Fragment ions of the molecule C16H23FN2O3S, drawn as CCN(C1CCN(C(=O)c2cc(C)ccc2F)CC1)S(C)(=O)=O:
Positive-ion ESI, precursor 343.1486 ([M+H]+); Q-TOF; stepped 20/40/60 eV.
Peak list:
30-100%: 137.0404 [C8H6FO+], 220.1136 [C13H15FNO+]
5-30%: 77.0388 [C6H5+], 105.0342, 109.0455 [C7H6F+], 174.0919, 343.1488 [C16H24FN2O3S+]
0-5%: 83.0293, 202.0865
CCS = 176.9
